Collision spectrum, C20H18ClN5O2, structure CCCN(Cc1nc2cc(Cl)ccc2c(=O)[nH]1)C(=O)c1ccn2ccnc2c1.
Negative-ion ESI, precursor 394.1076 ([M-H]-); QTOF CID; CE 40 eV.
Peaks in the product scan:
mass <- c(179.0018, 193.0171, 206.0127, 248.0597, 307.0386, 315.0768, 350.0457, 394.1074)
abundance <- c(30, 30, 100, 15, 12, 24, 12, 45)
ion <- c("C8H4ClN2O-", "C9H6ClN2O-", "C9H5ClN3O-", "C12H11ClN3O-", NA, "C17H9N5O2-", "C17H9ClN5O2-", "C20H17ClN5O2-")
CCS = 196.7
